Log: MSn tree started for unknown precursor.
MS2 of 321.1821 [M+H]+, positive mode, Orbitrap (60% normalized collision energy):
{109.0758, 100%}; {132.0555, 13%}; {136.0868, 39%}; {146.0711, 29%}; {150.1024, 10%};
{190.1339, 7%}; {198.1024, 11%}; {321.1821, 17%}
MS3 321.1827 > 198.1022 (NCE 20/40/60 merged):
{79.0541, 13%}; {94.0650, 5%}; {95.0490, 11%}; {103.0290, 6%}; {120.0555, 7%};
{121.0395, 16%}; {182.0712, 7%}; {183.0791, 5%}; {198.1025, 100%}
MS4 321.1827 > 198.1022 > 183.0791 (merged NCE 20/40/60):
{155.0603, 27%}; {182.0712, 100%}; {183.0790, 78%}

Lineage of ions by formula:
C18H21N6+ -(C6H9N3)-> C12H12N3+ -(CH3)-> C11H9N3+
formula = C18H20N6
smiles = Cc1ncnc(N2CC3CN(c4cccc(C#N)n4)CC3C2)c1C
